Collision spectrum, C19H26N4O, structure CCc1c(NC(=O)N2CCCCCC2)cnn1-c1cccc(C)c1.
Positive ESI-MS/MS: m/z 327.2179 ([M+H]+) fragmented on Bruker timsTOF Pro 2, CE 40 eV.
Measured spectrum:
**dominant (>30%)** 228.114 [C13H14N3O+]
**intermediate (5-30%)** 185.106, 200.096, 213.091 [C12H11N3O+]
**minor (<5%)** 157.077 [C10H9N2+], 158.097, 170.082, 173.072, 199.076 [C11H9N3O+]
